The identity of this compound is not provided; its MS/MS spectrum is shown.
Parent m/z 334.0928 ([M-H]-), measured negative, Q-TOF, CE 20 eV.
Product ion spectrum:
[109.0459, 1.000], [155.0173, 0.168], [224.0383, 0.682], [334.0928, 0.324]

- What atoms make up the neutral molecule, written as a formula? C17H18FNO3S
- What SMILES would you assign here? CC(NC(=O)Cc1cccc(F)c1)c1ccc(S(C)(=O)=O)cc1
